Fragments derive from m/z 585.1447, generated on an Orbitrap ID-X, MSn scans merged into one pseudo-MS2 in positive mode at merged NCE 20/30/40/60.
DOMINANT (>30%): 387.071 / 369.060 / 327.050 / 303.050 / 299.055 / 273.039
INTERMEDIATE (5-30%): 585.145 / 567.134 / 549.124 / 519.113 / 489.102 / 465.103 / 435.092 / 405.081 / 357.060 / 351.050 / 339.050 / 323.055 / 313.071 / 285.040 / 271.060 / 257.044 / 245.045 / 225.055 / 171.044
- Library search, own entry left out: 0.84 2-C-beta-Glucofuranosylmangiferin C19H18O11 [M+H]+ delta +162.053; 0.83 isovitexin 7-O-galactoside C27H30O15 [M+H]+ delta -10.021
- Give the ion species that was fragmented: [M+H]+
- Formulas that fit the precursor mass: C25H28O16 (-0.5 ppm), C25H23Cl2FN10O2 (+1.3 ppm), C21H26F5N6O4PS (-3.4 ppm), C20H30FN4O11PS (+3.6 ppm), C28H27ClF2N6S2 (-3.6 ppm); 445 CHNOPSFCl formulas within 5 ppm
- Which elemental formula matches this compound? C25H28O16
- Proposed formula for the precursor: C25H29O16+
- What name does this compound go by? Neomangiferin
- Structural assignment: c1(OC2OC(CO)C(O)C(O)C2O)cc2c(=O)c3c(O)c(C4OC(CO)C(O)C(O)C4O)c(O)cc3oc2cc1O
- Family-level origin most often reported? Gentianaceae
